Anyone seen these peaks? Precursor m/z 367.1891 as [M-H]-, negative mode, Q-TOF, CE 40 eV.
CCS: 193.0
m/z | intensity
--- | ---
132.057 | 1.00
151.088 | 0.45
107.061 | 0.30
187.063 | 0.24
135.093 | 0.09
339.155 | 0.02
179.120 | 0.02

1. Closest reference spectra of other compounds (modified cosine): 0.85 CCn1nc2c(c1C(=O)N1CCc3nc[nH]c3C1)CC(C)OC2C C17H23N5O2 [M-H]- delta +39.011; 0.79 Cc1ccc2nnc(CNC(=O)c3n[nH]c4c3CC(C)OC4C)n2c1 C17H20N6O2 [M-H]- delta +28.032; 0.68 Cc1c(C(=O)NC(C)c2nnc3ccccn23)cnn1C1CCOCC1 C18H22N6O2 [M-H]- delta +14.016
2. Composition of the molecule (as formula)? C19H24N6O2
3. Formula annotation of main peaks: 187.063 C9H7N4O-; 151.088 C8H11N2O-; 135.093 C8H11N2-; 132.057 C7H6N3-; 107.061 C6H7N2-
4. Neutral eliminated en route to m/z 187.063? C10H16N2O
5. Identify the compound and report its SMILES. CCn1nc2c(c1C(=O)NCc1nnc3ccc(C)cn13)CC(C)OC2C
